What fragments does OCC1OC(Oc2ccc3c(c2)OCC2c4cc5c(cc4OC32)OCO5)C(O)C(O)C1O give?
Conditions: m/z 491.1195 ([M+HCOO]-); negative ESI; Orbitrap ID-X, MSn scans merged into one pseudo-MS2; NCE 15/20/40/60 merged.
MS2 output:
strong (>30%): 44.9978 [CHO2-] 283.0596 [C16H11O5-]
medium (5-30%): 109.0293 [C6H5O2-] 133.0294 [C8H5O2-] 211.0394 [C13H7O3-] 211.0758 [C14H11O2-] 213.0550 [C13H9O3-] 240.0417 [C14H8O4-] 254.0573 [C15H10O4-] 255.0651 [C15H11O4-] 268.0362 [C15H8O5-] 491.1172
weak (<5%): 41.0031 [C2HO-] 121.0294 [C7H5O2-] 145.0293 [C9H5O2-] 185.0604 [C12H9O2-] 209.0601 [C14H9O2-] 210.0680 [C14H10O2-] 237.0547 [C15H9O3-] 253.0495 [C15H9O4-]
